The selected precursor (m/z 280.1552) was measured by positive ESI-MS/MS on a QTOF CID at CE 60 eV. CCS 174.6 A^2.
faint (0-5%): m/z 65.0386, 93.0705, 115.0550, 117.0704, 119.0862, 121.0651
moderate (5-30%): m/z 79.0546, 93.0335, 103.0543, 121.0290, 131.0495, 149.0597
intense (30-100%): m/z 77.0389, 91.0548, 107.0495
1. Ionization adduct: [M+H]+
2. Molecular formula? C15H21NO4
3. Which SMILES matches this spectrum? COC(=O)CNC(=O)CCOc1ccc(C(C)C)cc1
